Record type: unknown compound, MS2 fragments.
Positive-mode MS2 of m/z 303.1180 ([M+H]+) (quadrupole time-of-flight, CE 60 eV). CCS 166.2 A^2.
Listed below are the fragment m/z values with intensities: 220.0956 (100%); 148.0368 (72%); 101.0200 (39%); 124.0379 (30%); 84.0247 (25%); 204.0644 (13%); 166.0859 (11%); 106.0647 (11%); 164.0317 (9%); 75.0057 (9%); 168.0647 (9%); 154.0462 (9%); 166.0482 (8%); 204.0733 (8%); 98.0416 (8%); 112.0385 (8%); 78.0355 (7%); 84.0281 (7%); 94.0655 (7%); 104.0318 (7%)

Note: [M+H]+ assumed; M = 303.1180 - 1.0073 = 302.1107 Da.
Note: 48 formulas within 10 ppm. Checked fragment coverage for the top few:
C11H13F3N6O +1.4 ppm, 98%
C8H14F4N6O2 -2.4 ppm, 91%
C7H20FN6O2PS +5.7 ppm, 97%
C13H14N6O3 -6.7 ppm, 88%
Fragment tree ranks C11H13F3N6O first (+1.4 ppm, RDBE 7).
Fragments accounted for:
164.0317 C6H5F3NO+, loss of C5H9N5
148.0368 C6H5F3N+, loss of C5H9N5O
124.0379 C4H5F3N+, loss of C7H9N5O
101.0200 C5H3F2+, loss of C6H11FN6O
75.0057 C3HF2+, loss of C8H13FN6O
The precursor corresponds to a C11H13F3N6O species with structure CC1(C)CN(c2ccc3nnnn3n2)CC(C(F)(F)F)O1.
